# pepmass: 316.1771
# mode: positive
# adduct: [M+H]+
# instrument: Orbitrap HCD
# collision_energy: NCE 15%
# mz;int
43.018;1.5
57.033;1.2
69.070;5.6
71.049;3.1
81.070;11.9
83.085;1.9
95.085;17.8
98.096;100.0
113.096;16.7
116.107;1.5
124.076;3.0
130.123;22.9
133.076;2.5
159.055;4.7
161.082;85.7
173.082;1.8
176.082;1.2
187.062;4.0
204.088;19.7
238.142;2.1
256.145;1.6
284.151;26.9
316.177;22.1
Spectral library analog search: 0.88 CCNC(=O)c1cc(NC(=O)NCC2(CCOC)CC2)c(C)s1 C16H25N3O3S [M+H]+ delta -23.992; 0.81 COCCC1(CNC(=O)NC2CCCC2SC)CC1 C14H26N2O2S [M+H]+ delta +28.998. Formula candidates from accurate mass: C16H21N5O2 (+0.9 ppm), C12H26FNO7 (+1.6 ppm), C11H24F3N5S (-2.0 ppm), C13H22FN5O3 (-2.7 ppm), C13H25ClF3N3 (+2.9 ppm); 11 CHNOPSFCl formulas within 5 ppm. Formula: C16H21N5O2. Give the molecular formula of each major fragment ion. 284.151 C15H18N5O+; 204.088 C9H10N5O+; 161.082 C8H9N4+; 130.123 C7H16NO+; 113.096 C7H13O+; 98.096 C6H12N+; 95.085 C7H11+; 81.070 C6H9+. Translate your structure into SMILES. c1(NC(=O)NCC2(CCOC)CC2)cccc(-n2ccnn2)c1.
